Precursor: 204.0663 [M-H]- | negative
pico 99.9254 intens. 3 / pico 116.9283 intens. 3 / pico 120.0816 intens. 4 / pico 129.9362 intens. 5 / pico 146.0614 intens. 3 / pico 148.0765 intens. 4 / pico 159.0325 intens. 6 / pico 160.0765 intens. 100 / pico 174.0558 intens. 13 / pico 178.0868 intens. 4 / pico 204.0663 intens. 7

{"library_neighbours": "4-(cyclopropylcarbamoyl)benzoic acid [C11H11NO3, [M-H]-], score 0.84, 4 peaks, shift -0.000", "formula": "C11H11NO3", "fragments": "174.0558 C10H8NO2-; 160.0765 C10H10NO-; 159.0325 C9H5NO2-", "smiles": "CN1C(=O)CCc2ccc(C(=O)O)cc21", "instrument": "Orbitrap ID-X", "collision_energy": "30% (normalized)"}
